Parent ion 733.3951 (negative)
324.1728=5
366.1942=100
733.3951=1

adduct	[2M-H]-
formula	C20H25N5O2
precursor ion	C40H49N10O4-
fragments	366.1942 C20H24N5O2-
groups	amide, tertiary amine, benzene ring, pyrrolidine, pyrimidine
smiles	CN(Cc1cc(=O)[nH]c(N)n1)C1CCN(C(=O)c2cccc3c2CCC3)C1
instrument	Bruker timsTOF Pro 2
collision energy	stepped 20/40/60 eV
ccs	270.4
